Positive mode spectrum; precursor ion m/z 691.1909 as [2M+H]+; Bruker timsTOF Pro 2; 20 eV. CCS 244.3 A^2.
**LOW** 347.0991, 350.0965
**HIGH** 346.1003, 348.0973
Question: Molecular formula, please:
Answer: C14H20ClN3O3S
Question: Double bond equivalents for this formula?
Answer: 6
